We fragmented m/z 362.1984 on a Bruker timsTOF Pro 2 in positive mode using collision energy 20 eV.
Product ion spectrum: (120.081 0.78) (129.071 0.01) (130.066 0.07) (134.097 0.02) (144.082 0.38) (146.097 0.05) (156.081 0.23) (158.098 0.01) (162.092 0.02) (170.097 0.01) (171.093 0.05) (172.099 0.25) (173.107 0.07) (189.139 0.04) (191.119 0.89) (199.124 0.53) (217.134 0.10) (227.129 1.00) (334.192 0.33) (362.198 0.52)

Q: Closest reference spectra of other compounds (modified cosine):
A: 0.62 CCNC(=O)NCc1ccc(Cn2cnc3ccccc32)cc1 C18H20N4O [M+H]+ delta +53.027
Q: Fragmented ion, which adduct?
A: [M+H]+
Q: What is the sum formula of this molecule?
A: C21H23N5O
Q: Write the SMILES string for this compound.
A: Cc1ccccc1NC(=O)C(C)N1CCc2c(nnn2-c2ccccc2)C1
